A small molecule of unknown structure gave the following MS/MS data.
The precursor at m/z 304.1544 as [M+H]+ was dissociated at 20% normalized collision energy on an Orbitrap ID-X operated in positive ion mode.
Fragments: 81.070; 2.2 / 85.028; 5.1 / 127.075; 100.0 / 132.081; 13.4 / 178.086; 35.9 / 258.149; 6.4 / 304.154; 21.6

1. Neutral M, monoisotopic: 303.1471
2. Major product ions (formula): 258.149 C16H20NO2+; 178.086 C10H12NO2+; 132.081 C9H10N+; 127.075 C7H11O2+; 85.028 C4H5O2+
3. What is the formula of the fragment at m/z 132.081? C9H10N+
4. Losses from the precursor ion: CH2O2 (formic acid (or H2O + CO)) to 258.149
5. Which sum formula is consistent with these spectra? C17H21NO4
6. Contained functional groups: carboxylic acid; amide; benzene ring
7. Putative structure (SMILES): O=C(O)C1c2ccccc2CCN1C(=O)CCC1CCCO1
